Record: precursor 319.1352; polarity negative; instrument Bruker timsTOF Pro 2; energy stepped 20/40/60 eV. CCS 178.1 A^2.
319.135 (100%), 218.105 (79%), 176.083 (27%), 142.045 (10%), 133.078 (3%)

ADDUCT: [M-H]-
FORMULA: C14H20N6OS
SMILES: CC(C)c1nsc(NCC2CCn3ncc(C(N)=O)c3C2)n1
